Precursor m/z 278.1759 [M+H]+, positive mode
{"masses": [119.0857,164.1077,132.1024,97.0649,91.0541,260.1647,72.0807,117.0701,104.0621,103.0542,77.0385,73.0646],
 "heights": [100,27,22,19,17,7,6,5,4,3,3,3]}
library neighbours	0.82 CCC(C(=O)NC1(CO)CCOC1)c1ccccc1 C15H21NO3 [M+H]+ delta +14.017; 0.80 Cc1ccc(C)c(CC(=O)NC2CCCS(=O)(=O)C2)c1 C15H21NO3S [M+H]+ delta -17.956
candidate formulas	C9H23N7OS (+0.5 ppm), C16H23NO3 (+3.0 ppm), C14H25F2NS (+3.8 ppm), C14H20FN5 (-6.0 ppm); 9 CHNOPSFCl formulas within 10 ppm
formula	C16H23NO3
diagnostic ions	91.0541 = benzyl/tropylium; 77.0385 = phenyl
smiles	CCC(C)(CC(=O)O)NC(=O)Cc1cc(C)ccc1C
instrument	Bruker timsTOF Pro 2
collision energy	stepped 20/40/60 eV
ccs	162.9
